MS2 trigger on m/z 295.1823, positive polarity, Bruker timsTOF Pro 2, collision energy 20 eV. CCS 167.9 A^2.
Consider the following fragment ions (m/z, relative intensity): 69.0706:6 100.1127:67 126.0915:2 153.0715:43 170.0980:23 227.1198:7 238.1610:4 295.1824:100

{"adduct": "[M+H]+", "neutral_mass": "294.1744", "formula": "C16H23FN2O2", "precursor_ion": "C16H24FN2O2+", "fragments": "170.0980 C9H13FNO+, 153.0715 C9H10FO+, 100.1127 C6H14N+", "smiles": "COc1cc(CCNC(=O)N(C)C(C)C2CC2)ccc1F"}
